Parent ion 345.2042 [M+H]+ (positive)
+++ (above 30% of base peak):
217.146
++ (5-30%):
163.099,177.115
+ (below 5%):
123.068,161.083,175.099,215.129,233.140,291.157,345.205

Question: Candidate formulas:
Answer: C15H29N4O3P (-2.3 ppm), C17H24N6O2 (+2.5 ppm), C18H29FO5 (-8.7 ppm), C15H23F3N6 (+9.6 ppm); 38 CHNOPSFCl formulas within 10 ppm
Question: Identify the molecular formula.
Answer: C17H24N6O2
Question: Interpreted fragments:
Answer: 291.157 C13H19N6O2+, 217.146 C12H17N4+, 177.115 C9H13N4+, 163.099 C8H11N4+
Question: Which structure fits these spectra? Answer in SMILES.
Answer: CCn1cc(OC2CN(c3cc(NCC4CC4)ncn3)CC2O)cn1
Question: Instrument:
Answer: Bruker timsTOF Pro 2
Question: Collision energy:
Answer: 40 eV
Question: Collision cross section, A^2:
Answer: 194.5
